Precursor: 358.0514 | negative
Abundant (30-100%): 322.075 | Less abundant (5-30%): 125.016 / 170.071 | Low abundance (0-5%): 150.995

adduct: [M+Cl]-
candidate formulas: C10H15ClF5N3O (-1.2 ppm), C18H14ClN3O (-1.7 ppm), C11H10F5N5O (+4.5 ppm); 29 CHNOPSFCl formulas within 5 ppm
formula: C18H14ClN3O
neutral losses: ClH (hydrogen chloride) to 322.075
groups: amide, benzene ring, pyrimidine, aryl chloride
smiles: O=C(Cc1ccc(Cl)cc1)Nc1cnc(-c2ccccc2)nc1
instrument: Orbitrap ID-X
collision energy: NCE 15/20/60 merged
